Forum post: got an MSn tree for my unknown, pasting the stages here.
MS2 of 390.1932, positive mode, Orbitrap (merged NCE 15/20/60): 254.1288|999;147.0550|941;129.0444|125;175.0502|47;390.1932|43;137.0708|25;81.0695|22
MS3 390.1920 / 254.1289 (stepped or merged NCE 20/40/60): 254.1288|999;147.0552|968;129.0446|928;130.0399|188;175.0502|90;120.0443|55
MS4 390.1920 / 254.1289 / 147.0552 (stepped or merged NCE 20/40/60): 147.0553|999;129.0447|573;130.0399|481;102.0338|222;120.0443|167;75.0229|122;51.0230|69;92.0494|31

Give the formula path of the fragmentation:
C22H24N5O2+, minus C7H8N2O gives C15H16N3O+, minus C7H9N gives C8H7N2O+
{"adduct": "[M+H]+", "formula": "C22H23N5O2", "smiles": "C(=O)(c1cnc2ccccc2n1)N1CCC(COc2ccc(C3CC3)nn2)CC1"}
